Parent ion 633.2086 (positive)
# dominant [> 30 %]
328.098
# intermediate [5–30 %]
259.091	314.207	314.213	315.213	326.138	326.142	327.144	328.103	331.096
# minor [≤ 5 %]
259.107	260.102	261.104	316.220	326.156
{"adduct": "[2M+Na]+", "formula": "C16H19NO3S", "fragments": "328.098 C16H19NNaO3S+", "smiles": "CCOc1ccc2c(c1)C=C(C(=O)N1CCSCC1)CO2", "instrument": "Bruker timsTOF Pro 2", "collision_energy": "20 eV", "ccs": "246.2"}
